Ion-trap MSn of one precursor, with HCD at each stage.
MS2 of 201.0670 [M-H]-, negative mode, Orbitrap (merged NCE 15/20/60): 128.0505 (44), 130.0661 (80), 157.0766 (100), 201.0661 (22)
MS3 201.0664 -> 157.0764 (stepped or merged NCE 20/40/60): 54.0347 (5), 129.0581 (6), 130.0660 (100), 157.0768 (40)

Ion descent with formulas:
C11H9N2O2- -(CO2)-> C10H9N2-
{"formula": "C11H10N2O2", "smiles": "O=C(O)Cc1cnn(-c2ccccc2)c1"}
